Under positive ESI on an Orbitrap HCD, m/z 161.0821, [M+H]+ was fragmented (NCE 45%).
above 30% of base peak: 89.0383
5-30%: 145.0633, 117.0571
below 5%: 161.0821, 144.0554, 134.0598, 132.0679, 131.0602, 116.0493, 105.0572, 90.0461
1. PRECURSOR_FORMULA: C8H9N4+
2. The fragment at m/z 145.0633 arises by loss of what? H2N
3. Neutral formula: C8H8N4
4. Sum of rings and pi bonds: 7
5. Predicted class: Organoheterocyclic compounds > Diazanaphthalenes > Benzodiazines
6. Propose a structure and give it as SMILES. NNc1nncc2ccccc12
7. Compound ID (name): hydralazine
